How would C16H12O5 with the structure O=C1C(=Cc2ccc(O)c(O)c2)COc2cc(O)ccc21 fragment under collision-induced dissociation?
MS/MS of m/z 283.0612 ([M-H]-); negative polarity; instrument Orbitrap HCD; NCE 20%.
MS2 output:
<pre>
109.0288[3] [C6H5O2-]
135.0079[37] [C7H3O3-]
147.0443[32] [C9H7O2-]
153.0184[33]
161.0234[6] [C9H5O3-]
173.0233[3] [C10H5O3-]
283.0600[100] [C16H11O5-]
</pre>
